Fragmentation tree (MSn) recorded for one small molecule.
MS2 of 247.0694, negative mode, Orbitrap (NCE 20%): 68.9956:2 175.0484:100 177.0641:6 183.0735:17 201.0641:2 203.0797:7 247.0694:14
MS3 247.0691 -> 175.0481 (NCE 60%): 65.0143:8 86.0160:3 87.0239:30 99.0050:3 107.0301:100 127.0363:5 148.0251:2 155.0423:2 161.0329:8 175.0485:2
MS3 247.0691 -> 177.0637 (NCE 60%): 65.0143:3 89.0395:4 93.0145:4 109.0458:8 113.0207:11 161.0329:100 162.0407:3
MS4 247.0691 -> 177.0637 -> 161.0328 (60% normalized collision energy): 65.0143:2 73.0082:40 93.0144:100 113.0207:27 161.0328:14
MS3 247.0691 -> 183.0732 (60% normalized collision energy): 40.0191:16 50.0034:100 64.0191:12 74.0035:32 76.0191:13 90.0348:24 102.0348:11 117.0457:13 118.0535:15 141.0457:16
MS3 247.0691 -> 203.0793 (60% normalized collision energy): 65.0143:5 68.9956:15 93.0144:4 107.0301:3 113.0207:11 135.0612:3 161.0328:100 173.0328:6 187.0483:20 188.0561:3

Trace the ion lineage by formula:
C10H10F3N2O2- -(C3H4O2)-> C7H6F3N2-
C10H10F3N2O2- -(C3H2O2)-> C7H8F3N2- -(CH4)-> C6H4F3N2-
C10H10F3N2O2- -(CHFO2)-> C9H9F2N2-
C10H10F3N2O2- -(CO2)-> C9H10F3N2-
ADDUCT: [M-H]-
FORMULA: C10H11F3N2O2
SMILES: CC(C(=O)O)n1nc(C(F)(F)F)cc1C1CC1
